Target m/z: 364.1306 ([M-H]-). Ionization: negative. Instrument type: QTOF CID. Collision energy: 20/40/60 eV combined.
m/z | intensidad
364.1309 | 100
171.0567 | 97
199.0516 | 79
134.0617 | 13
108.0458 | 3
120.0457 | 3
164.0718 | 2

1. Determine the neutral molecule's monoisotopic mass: 365.1376
2. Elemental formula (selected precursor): C20H18N3O4-
3. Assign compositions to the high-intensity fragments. 199.0516 C11H7N2O2-; 171.0567 C10H7N2O-; 134.0617 C8H8NO-; 108.0458 C6H6NO-
4. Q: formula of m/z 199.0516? C11H7N2O2-
5. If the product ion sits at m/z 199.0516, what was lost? C9H11NO2
6. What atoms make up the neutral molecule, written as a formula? C20H19N3O4
7. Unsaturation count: 13
8. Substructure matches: amide, benzene ring, pyrimidine
9. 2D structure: O=C(CCc1nc2ccccc2c(=O)[nH]1)Nc1ccc2c(c1)OCCCO2
